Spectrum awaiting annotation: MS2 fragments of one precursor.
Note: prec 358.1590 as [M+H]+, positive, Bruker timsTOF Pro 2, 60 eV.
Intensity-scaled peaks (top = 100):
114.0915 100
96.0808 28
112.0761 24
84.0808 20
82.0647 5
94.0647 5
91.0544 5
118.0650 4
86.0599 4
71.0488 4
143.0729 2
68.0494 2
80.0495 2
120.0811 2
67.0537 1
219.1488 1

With [M+H]+ as the ion type, we get M = 358.1590 - 1.0073 = 357.1517.
Of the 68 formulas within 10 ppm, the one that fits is C19H23N3O2S (+1.8 ppm, RDBE 10).
Product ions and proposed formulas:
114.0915 C6H12NO+, loss of C13H12N2OS
112.0761 C6H10NO+, loss of C13H14N2OS
96.0808 C6H10N+, loss of C13H14N2O2S
94.0647 C6H8N+, loss of C13H16N2O2S
91.0544 C7H7+, loss of C12H17N3O2S; benzyl/tropylium
84.0808 C5H10N+, loss of C14H14N2O2S; tetrahydropyridinium (piperidine type)
82.0647 C5H8N+, loss of C14H16N2O2S
This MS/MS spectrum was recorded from O=C(CN1CCCC(O)C1)Nc1cccc(CSc2ccccn2)c1, which has the formula C19H23N3O2S.
Record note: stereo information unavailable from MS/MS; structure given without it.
